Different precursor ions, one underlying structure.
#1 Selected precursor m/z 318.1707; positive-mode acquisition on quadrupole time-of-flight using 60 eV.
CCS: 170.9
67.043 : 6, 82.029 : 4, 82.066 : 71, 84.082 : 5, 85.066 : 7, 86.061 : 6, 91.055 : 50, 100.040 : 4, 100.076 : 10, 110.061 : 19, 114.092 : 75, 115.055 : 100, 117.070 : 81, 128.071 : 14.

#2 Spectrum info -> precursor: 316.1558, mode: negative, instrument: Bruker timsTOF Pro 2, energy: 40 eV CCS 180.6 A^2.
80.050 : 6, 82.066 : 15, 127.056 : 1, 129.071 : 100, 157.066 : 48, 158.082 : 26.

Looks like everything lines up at 317.1634 from 318.1707 as [M+H]+, 317.1631 from 316.1558 as [M-H]- neutral.
Formula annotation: C18H23NO4. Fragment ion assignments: from the [M+H]+ precursor, 117.070 C9H9+; 115.055 C9H7+; 114.092 C6H12NO+; 91.055 C7H7+; 82.066 C5H8N+. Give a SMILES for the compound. C1(COC)(C(=O)O)CCCN1C(=O)CCC=Cc1ccccc1.
